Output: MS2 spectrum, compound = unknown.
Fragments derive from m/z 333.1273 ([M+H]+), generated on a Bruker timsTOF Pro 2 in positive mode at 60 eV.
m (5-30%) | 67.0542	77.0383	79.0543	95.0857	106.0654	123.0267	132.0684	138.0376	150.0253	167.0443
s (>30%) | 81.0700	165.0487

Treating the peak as [M+H]+ leaves a neutral of 333.1273 - 1.0073 = 332.1200 Da.
Mass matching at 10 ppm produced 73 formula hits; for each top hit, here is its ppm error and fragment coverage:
C10H20N8OS2 -0.4 ppm, 100%
C17H20N2O3S +1.7 ppm, 100%
C15H22F2N2S2 +2.3 ppm, 100%
Both C17H20N2O3S and C10H20N8OS2 account for the product ions equally. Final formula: C17H20N2O3S (+1.7 ppm, RDBE 9).
My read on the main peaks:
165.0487 C8H9N2S+, loss of C9H12O3
150.0253 C7H6N2S+, loss of C10H15O3
106.0654 C7H8N+, loss of C10H13NO3S
95.0857 C7H11+, loss of C10H10N2O3S
81.0700 C6H9+, loss of C11H12N2O3S
79.0543 C6H7+, loss of C11H14N2O3S
77.0383 C6H5+, loss of C11H16N2O3S; phenyl
67.0542 C5H7+, loss of C12H14N2O3S
Verdict: Cc1ccc2nc(NC(=O)CC3(CC(=O)O)CCCC3)sc2c1 (formula C17H20N2O3S).
